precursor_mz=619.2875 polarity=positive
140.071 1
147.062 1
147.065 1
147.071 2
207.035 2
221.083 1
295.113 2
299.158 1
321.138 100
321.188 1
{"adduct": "[2M+Na]+", "formula": "C15H20F2N2O2", "smiles": "CC(CNC(=O)NCC(O)C1CC1)c1ccc(F)c(F)c1", "instrument": "Bruker timsTOF Pro 2", "collision_energy": "stepped 20/40/60 eV", "ccs": "234.5"}
